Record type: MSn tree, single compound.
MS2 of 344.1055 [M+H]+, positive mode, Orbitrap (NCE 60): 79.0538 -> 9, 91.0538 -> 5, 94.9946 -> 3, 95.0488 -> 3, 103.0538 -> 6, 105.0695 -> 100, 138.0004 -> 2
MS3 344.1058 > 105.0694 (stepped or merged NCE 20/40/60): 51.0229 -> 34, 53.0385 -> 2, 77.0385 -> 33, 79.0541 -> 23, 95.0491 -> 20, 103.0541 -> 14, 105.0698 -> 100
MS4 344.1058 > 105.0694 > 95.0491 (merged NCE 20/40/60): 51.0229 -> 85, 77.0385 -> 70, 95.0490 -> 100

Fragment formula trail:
C17H18N3O3S+ -(C9H9N3O3S)-> C8H9+
FORMULA	C17H17N3O3S
SMILES	CCOC(=O)c1sc(C)c2c(=O)n(CCc3ccccc3)nnc12
